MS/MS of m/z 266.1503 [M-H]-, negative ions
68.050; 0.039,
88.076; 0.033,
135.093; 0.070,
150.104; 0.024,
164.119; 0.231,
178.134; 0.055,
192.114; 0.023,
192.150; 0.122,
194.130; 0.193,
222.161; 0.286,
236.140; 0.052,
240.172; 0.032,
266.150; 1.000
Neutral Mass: 267.1583
Candidate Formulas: C8H22ClN7O (+0.5 ppm), C7H22N7O2P (+1.2 ppm), C13H21N3O3 (-2.7 ppm); 5 CHNOPSFCl formulas within 5 ppm
Formula: C13H21N3O3
Fragments: 222.161 C12H20N3O-; 194.130 C10H16N3O-; 192.150 C11H18N3-; 164.119 C9H14N3-; 135.093 C8H11N2-
Smiles: CCN(CCO)c1cc(C(C)(C)C)nc(C(=O)O)n1
Instrument: Orbitrap ID-X, MSn scans merged into one pseudo-MS2
Collision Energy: stepped or merged NCE 20/30/40/60
